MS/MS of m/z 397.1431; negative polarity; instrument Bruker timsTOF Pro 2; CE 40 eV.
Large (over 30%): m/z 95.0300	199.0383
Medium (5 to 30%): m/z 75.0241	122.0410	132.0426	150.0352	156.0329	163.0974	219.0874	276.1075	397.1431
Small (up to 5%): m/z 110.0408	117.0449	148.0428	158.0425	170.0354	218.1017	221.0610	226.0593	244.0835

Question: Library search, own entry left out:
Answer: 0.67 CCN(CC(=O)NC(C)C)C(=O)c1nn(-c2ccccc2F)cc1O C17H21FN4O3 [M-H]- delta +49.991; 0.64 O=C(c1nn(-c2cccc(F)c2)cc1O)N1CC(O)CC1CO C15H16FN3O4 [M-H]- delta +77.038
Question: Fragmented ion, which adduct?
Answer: [M-H]-
Question: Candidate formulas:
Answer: C10H21F2N10O3P (0.0 ppm), C19H19FN6O3 (+0.3 ppm), C12H25F3N2O9 (-2.1 ppm), C22H18N6O2 (+3.1 ppm), C22H20F6 (+8.7 ppm); 142 CHNOPSFCl formulas within 10 ppm
Question: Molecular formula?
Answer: C19H19FN6O3
Question: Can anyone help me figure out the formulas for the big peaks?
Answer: 163.0974 C8H11N4-, 95.0300 C6H4F-, 75.0241 C6H3-
Question: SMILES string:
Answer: Cn1cc(N2CCCC(NC(=O)c3nn(-c4ccccc4F)cc3O)C2=O)cn1
